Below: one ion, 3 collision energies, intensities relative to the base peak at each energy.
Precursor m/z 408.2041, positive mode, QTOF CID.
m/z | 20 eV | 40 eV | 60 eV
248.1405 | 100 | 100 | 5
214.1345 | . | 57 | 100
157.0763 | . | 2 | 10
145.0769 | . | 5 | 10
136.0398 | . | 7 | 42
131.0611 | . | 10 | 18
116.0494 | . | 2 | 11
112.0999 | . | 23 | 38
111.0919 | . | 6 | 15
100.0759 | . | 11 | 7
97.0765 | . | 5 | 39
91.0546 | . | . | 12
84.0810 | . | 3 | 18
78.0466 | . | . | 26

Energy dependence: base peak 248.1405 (C13H18N3O2+) at low CE -> 214.1345 (C13H16N3+) at high CE.
Question: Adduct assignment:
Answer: [M+H]+
Question: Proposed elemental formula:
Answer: C22H25N5O3
Question: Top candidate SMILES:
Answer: Cc1ccc(-c2noc(C(C)N3CCN(Cc4ccccc4[N+](=O)[O-])CC3)n2)cc1
